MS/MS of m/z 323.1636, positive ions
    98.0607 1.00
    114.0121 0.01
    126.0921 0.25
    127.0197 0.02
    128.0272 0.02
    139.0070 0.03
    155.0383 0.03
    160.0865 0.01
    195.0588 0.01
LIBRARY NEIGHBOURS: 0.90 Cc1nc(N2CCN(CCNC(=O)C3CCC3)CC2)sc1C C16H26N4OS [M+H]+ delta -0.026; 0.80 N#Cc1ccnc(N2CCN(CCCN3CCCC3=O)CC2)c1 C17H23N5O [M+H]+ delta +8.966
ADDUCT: [M+H]+
NEUTRAL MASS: 322.1560
FORMULA: C16H23ClN4O
SMILES: O=C(NCCN1CCN(c2ccncc2Cl)CC1)C1CCC1
INSTRUMENT: Bruker timsTOF Pro 2
COLLISION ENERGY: 60 eV
CCS: 182.4
